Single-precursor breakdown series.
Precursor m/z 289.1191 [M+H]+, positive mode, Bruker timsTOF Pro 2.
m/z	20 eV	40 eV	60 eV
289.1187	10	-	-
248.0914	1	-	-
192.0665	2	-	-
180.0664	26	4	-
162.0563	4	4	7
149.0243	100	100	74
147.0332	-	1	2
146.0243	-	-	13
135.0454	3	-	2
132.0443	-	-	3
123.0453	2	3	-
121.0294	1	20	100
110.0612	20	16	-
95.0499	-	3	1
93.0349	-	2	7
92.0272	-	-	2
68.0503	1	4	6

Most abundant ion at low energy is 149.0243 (C8H5O3+); at high energy it is 121.0294 (C7H5O2+).
{"formula": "C15H16N2O4", "smiles": "Cc1noc(C)c1CN(C)C(=O)c1ccc2c(c1)OCO2"}
